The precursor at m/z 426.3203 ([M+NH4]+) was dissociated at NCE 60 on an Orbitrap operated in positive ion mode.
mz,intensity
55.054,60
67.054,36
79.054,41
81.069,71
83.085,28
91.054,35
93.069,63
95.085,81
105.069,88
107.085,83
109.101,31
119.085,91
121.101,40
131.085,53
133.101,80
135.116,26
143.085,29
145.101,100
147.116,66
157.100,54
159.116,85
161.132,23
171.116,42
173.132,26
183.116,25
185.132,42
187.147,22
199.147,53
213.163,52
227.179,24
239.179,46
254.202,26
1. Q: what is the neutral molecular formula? C24H40O5
2. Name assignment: cholic acid
3. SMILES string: CC(CCC(=O)O)C1CCC2C3C(O)CC4CC(O)CCC4(C)C3CC(O)C12C
